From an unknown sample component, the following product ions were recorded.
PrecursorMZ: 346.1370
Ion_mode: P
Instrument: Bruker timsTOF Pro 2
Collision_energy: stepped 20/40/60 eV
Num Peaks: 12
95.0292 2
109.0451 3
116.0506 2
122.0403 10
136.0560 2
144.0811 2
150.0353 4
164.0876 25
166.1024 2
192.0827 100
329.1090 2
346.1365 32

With [M+H]+ as the ion type, we get M = 346.1370 - 1.0073 = 345.1297.
formula_candidates=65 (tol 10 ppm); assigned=C18H17F2N3O2; error=+2.4 ppm; rdbe=11
Assigned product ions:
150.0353 C8H5FNO+, loss of C10H13FN2O
122.0403 C7H5FN+, loss of C11H13FN2O2
Our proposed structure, NC(=O)c1ccc(NC(=O)c2ccc(N3CCCC3)c(F)c2)cc1F, matches the formula C18H17F2N3O2.
